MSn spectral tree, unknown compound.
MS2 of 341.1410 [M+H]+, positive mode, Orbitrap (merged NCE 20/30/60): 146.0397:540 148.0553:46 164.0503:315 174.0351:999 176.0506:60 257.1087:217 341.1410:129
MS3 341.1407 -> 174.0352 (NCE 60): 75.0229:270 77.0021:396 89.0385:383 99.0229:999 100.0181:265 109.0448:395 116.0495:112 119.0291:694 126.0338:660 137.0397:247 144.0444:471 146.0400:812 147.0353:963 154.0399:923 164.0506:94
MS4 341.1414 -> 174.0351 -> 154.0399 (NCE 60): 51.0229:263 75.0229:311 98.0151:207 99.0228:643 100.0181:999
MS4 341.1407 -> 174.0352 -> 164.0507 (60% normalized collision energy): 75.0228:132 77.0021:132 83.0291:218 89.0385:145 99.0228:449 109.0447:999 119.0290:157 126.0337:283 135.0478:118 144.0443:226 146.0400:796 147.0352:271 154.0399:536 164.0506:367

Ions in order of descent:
C18H18FN4O2+ -(C8H13N3O)-> C10H5FNO+
formula	C18H17FN4O2
smiles	Cc1nc(C2CCCCN2C(=O)c2cnc3ccc(F)cc3c2)no1
